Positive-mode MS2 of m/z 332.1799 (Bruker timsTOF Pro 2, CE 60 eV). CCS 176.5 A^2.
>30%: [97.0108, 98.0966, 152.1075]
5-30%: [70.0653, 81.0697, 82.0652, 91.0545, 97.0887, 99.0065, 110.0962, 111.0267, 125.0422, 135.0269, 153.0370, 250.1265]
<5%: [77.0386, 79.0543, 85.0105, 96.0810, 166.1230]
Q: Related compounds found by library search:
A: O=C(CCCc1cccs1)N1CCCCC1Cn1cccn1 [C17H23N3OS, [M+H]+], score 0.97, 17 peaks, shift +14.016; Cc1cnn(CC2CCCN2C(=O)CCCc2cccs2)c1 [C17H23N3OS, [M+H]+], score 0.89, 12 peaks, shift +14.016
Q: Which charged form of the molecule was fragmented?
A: [M+H]+
Q: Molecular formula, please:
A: C18H25N3OS
Q: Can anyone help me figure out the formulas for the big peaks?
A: 152.1075 C9H14NO+, 135.0269 C8H7S+, 125.0422 C7H9S+, 111.0267 C6H7S+, 98.0966 C6H12N+, 97.0887 C6H11N+, 97.0108 C5H5S+, 82.0652 C5H8N+
Q: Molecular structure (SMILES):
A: Cc1cnn(CC2CCCCN2C(=O)CCCc2cccs2)c1
